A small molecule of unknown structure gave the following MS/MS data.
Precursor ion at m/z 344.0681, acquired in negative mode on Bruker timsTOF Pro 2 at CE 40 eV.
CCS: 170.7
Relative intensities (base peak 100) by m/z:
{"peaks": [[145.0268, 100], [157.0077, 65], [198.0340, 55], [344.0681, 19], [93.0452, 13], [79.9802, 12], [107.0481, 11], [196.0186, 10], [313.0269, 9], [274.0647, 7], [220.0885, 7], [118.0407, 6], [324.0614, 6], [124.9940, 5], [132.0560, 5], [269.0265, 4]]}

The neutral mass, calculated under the [M-H]- assumption, is 344.0681 + 1.0073 = 345.0754 Da.
Of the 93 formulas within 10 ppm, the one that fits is C14H14F3N3O2S (-1.5 ppm, RDBE 8).
Explaining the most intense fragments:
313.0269 C13H8F3N2O2S-, loss of CH5N
274.0647 C13H12N3O2S-, loss of CHF3
198.0340 C7H8N3O2S-, loss of C7H5F3
157.0077 C5H5N2O2S-, loss of C9H8F3N
145.0268 C7H4F3-, loss of C7H9N3O2S
93.0452 C5H5N2-, loss of C9H8F3NO2S
79.9802 H2NO2S-, loss of C14H11F3N2
Fragment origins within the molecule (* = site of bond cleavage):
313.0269 *C(Nc1ncccc1S(*)(=O)=O)c1ccccc1C(F)(F)F
274.0647 *c1ccccc1C(C)Nc1ncccc1S(N)(=O)=O
198.0340 *C(C)Nc1ncccc1S(N)(=O)=O
157.0077 *c1ncccc1S(N)(=O)=O
Note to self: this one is CC(Nc1ncccc1S(N)(=O)=O)c1ccccc1C(F)(F)F, C14H14F3N3O2S.
